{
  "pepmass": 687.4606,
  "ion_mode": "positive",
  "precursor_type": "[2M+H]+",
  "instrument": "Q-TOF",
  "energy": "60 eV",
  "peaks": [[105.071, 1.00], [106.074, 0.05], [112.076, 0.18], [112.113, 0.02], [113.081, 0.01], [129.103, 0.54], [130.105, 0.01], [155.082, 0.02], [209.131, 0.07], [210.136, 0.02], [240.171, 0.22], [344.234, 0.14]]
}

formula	C20H29N3O2
fragments	240.171 C12H22N3O2+; 129.103 C6H13N2O+; 105.071 C8H9+
name	1-(cyclobutylmethyl)-3-(1-methyl-6-oxopiperidin-3-yl)-1-(1-phenylethyl)urea
smiles	CC(c1ccccc1)N(CC1CCC1)C(=O)NC1CCC(=O)N(C)C1
